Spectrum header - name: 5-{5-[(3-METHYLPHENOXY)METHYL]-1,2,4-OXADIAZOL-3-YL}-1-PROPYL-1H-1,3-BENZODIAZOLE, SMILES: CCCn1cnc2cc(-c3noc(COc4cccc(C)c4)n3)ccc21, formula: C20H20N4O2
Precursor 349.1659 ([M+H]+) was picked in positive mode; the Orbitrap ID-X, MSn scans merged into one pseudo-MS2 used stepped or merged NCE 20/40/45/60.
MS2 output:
90.034(21%) | 117.045(10%) <C7H5N2+> | 144.055(76%) | 160.050(10%) | 186.102(60%) | 202.097(8%) | 242.116(100%) | 349.165(62%) <C20H21N4O2+>
